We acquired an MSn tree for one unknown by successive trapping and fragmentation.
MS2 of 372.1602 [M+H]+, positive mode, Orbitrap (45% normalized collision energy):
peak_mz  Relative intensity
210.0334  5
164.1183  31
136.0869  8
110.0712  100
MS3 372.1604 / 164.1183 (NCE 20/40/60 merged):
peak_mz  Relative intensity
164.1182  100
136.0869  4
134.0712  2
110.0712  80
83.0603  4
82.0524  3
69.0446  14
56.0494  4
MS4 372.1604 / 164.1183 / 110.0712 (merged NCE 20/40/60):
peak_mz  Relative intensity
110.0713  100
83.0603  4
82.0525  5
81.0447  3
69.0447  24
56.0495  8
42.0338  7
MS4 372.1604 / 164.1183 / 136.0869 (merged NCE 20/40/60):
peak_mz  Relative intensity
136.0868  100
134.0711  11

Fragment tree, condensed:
C17H22N7OS+, minus C8H8N4OS gives C9H14N3+, minus C4H6 gives C5H8N3+
C17H22N7OS+, minus C8H8N4OS gives C9H14N3+, minus C2H4 gives C7H10N3+
{"formula": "C17H21N7OS", "smiles": "Cn1cc(-c2nc(C(=O)NC3CCN(c4nccn4C)CC3)cs2)cn1"}
